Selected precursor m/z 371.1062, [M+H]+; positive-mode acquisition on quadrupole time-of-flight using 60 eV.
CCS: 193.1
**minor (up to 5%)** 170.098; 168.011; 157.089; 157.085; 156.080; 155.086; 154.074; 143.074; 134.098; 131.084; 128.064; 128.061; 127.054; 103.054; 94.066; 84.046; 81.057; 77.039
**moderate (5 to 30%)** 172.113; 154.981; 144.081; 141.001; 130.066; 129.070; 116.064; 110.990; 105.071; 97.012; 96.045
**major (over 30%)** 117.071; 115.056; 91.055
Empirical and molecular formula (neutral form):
C19H18N2O4S
Name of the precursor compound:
5-{[5-oxo-1-(2-phenylcyclopropyl)pyrrolidin-3-yl]carbamoyl}thiophene-2-carboxylic acid
Inferred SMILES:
O=C(O)c1ccc(C(=O)NC2CC(=O)N(C3CC3c3ccccc3)C2)s1
